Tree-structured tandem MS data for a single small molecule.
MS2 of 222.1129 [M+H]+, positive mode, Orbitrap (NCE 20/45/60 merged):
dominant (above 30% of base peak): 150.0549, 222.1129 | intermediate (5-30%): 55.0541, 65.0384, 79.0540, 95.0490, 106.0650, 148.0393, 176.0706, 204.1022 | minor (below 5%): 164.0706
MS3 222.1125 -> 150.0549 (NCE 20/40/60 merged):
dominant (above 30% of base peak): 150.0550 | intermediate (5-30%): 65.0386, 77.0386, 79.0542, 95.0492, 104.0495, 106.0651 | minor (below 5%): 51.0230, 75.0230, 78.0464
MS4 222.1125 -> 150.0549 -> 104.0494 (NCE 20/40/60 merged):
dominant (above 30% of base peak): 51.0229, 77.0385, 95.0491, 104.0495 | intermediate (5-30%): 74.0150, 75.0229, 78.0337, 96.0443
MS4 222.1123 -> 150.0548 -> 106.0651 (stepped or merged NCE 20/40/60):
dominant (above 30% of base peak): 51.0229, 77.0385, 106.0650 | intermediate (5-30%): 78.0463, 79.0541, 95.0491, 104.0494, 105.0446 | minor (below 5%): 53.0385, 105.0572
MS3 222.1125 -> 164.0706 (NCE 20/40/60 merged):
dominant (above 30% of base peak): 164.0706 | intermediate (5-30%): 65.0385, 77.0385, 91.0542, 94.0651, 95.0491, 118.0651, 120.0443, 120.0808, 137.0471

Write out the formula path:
C12H16NO3+ -(C4H8O)-> C8H8NO2+ -(CH2O2)-> C7H6N+
C12H16NO3+ -(C4H8O)-> C8H8NO2+ -(CO2)-> C7H8N+
C12H16NO3+ -(C3H6O)-> C9H10NO2+
{"formula": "C12H15NO3", "smiles": "O=C(O)c1ccc(N2CCC(O)CC2)cc1"}
